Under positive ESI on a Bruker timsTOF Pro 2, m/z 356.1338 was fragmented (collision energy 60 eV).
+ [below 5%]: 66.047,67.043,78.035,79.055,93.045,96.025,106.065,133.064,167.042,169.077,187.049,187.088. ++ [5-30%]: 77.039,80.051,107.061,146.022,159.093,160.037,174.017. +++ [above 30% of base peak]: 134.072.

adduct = [M+H]+
neutral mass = 355.1256
precursor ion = C15H17F3N5O2+
fragments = 174.017 C7H3F3NO+, 146.022 C6H3F3N+, 134.072 C7H8N3+, 93.045 C5H5N2+
formula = C15H16F3N5O2
rdbe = 9
groups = amide, methoxy, pyridine, trifluoromethyl
smiles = COCc1nc2n(n1)CC(NC(=O)c1cccnc1C(F)(F)F)CC2
